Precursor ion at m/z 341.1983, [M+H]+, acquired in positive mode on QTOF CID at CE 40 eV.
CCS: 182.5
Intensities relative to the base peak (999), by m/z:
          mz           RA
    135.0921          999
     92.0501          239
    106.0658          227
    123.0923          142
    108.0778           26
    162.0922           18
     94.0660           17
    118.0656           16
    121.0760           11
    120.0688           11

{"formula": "C19H24N4O2", "groups": "amide; aniline nitrogen; benzene ring; pyridine", "smiles": "CCC(=O)NC(C(=O)NCc1cccnc1N(C)C)c1ccccc1"}
